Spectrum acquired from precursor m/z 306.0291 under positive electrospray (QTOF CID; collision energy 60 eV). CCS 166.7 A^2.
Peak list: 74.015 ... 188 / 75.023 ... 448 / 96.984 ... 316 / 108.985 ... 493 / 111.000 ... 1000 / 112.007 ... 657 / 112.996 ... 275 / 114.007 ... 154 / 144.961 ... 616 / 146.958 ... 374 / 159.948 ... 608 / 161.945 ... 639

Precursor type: [M+H]+. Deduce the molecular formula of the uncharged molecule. C12H13Cl2NO4. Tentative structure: c1c(C(=O)NC(C)(C)C(=O)O)cc(Cl)c(OC)c1Cl.
